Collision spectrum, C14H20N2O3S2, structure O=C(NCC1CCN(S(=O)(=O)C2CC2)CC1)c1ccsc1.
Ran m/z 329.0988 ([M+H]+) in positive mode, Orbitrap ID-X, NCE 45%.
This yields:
59.049 8
114.037 8 C5H8NS+
119.060 10 C7H7N2+
142.031 8 C6H8NOS+
182.063 38 C9H12NOS+
183.988 19
195.058 9 C9H11N2OS+
200.007 23
201.015 86
228.038 22 C9H12N2OS2+
229.046 37 C9H13N2OS2+
241.046 100 C10H13N2OS2+
261.066 22
269.078 13 C12H17N2OS2+
297.073 8 C13H17N2O2S2+
